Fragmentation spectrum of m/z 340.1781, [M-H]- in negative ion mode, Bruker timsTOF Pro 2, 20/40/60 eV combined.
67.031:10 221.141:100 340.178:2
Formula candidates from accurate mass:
C10H25ClFN9O (-0.3 ppm), C18H23N5O2 (+0.6 ppm), C13H26F3N5S (-2.1 ppm); 30 CHNOPSFCl formulas within 10 ppm
What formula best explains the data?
C18H23N5O2
Fragment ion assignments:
221.141 C11H17N4O-; 67.031 C3H3N2-
SMILES:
O=C(NCCn1cccn1)C1CCCN(C(=O)Nc2ccccc2)C1
